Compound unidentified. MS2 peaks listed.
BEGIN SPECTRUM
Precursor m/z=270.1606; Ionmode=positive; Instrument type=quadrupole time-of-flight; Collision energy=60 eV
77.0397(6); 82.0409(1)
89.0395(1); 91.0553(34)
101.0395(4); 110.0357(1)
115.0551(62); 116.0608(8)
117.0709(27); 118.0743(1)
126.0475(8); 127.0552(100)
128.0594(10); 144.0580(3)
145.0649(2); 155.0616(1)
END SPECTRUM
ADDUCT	[M+H]+
NEUTRAL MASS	269.1528
FRAGMENTS	127.0552 C10H7+; 126.0475 C10H6+; 117.0709 C9H9+; 115.0551 C9H7+; 91.0553 C7H7+
DIAGNOSTIC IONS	91.0553 = benzyl/tropylium, 77.0397 = phenyl
FORMULA	C16H19N3O
SMILES	CC(C)n1cc(NC(=O)C2CC2c2ccccc2)cn1
